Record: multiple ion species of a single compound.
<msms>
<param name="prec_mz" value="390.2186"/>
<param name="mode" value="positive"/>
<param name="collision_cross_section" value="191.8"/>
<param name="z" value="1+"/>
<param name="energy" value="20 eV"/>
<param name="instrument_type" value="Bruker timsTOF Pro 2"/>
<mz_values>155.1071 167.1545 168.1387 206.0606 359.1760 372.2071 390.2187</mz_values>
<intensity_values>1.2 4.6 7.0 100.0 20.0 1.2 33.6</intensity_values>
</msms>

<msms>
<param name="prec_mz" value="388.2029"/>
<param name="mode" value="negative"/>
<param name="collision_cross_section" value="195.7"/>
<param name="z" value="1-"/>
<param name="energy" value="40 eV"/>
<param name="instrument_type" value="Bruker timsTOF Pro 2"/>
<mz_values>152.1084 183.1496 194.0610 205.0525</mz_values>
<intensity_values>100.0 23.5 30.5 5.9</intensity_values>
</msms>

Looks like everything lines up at 389.2113 from 390.2186 as [M+H]+; 389.2102 from 388.2029 as [M-H]- neutral.
{"formula": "C24H27N3O2", "fragments": "from the [M-H]- precursor, 205.0525 C14H7NO-; 194.0610 C13H8NO-; 183.1496 C10H19N2O-; 152.1084 C9H14NO-", "smiles": "CNC(=O)CC1(CNC(=O)c2ccccc2-c2ccccc2C#N)CCCCC1", "name": "2'-cyano-N-({1-[(methylcarbamoyl)methyl]cyclohexyl}methyl)-[1,1'-biphenyl]-2-carboxamide"}
